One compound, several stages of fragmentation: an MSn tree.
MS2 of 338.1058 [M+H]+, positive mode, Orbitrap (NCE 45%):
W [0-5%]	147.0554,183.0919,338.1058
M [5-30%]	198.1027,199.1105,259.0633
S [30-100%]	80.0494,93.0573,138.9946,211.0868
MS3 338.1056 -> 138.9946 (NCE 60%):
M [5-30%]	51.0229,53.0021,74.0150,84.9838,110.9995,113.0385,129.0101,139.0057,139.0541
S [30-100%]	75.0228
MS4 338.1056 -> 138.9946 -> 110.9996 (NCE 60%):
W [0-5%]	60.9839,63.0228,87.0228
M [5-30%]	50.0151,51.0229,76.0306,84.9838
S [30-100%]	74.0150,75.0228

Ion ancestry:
C19H17ClN3O+ -(C12H13N3)-> C7H4ClO+ -(CO)-> C6H4Cl+
- Which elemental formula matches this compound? C19H16ClN3O
- Structure, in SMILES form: c1ccc(NC(=O)c2ccccc2Cl)cc1NCc1ccncc1
